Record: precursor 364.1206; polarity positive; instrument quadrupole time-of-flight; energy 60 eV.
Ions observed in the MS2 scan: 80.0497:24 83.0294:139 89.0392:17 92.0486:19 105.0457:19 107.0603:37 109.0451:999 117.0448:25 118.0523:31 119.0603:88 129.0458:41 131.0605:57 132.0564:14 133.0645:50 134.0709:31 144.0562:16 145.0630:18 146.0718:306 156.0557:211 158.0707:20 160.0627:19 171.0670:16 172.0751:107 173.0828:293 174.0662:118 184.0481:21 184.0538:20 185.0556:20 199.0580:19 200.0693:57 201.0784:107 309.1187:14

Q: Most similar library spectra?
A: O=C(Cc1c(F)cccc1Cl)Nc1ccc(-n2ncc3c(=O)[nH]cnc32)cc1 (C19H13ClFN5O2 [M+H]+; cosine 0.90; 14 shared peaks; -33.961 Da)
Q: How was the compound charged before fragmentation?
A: [M+H]+
Q: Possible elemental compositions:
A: C19H14FN5O2 (+0.5 ppm), C10H22FN3O8S (+5.9 ppm), C19H23ClNO2P (-6.0 ppm); 94 CHNOPSFCl formulas within 10 ppm
Q: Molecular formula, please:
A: C19H14FN5O2
Q: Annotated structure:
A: c1(=O)[nH]cnc2c1cnn2-c1ccc(NC(=O)Cc2ccccc2F)cc1
